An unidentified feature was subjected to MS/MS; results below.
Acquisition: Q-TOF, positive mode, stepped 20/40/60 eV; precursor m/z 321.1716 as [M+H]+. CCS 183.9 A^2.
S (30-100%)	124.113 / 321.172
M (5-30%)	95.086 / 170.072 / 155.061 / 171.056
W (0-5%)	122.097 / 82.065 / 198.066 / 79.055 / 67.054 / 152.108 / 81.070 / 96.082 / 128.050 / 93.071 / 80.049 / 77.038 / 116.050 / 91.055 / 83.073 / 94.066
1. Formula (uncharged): C19H20N4O
2. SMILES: c1cc(-c2noc(C34CCCCC3NCC4)n2)c2cccnc2c1
